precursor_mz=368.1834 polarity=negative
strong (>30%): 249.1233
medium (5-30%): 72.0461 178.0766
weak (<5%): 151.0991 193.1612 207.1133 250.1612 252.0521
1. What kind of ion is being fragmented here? [M+HCOO]-
2. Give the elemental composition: C16H25N3O4
3. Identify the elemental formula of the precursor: C17H26N3O6-
4. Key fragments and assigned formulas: 249.1233 C13H17N2O3-; 178.0766 C9H10N2O2-; 72.0461 C3H6NO-
5. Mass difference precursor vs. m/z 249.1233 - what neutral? C4H9NO3
6. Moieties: amide, alcohol, piperidine
7. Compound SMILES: CNC(=O)CC1(O)CCCN(C(=O)c2nc(C(C)C)oc2C)C1
8. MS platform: Bruker timsTOF Pro 2
9. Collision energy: 40 eV
10. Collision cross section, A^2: 195.8
